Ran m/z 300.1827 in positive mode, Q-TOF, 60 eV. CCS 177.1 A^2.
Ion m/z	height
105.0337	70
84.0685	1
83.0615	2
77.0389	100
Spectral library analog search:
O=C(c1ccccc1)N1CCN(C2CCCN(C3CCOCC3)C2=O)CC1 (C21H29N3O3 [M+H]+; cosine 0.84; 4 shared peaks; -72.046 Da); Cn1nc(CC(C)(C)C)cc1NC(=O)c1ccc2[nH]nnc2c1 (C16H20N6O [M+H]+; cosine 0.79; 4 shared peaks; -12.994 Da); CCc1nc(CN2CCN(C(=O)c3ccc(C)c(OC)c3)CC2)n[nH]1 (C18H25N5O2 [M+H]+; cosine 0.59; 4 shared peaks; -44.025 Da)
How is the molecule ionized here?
[M+H]+
Give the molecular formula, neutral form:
C16H21N5O
Which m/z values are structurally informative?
105.0337 = benzoyl, 77.0389 = phenyl
What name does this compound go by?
1-benzoyl-4-[(5-ethyl-1H-1,2,4-triazol-3-yl)methyl]piperazine
Tentative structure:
CCc1nc(CN2CCN(C(=O)c3ccccc3)CC2)n[nH]1
